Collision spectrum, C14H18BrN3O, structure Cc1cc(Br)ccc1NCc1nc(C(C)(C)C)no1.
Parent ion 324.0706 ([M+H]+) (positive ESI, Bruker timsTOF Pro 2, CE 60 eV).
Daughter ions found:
S [>30%]:
89.039 [C7H5+]	90.048 [C7H6+]	91.055 [C7H7+]	118.066 [C8H8N+]	119.073 [C8H9N+]	168.966 [C7H6Br+]	197.992 [C8H9BrN+]
M [5-30%]:
104.050 [C7H6N+]	117.058 [C8H7N+]
